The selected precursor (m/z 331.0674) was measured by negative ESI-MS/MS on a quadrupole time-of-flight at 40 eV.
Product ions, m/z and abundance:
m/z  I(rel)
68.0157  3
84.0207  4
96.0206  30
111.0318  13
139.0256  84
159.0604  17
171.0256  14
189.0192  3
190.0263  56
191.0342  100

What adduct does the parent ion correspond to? [M-H]-. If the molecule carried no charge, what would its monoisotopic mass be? 332.0743. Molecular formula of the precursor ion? C15H12FN4O2S-. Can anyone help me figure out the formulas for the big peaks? 191.0342 C11H8FS-, 190.0263 C11H7FS-, 139.0256 C4H3N4O2-, 111.0318 C3H3N4O-, 96.0206 C3H2N3O-, 84.0207 C2H2N3O-. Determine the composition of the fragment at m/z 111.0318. C3H3N4O-. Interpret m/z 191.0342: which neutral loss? C4H4N4O2. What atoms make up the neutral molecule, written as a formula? C15H13FN4O2S. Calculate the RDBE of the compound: 11. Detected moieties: amide; benzene ring; thiophene; aryl fluoride. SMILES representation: Cc1sc(C(=O)NCc2n[nH]c(=O)[nH]2)cc1-c1ccc(F)cc1.
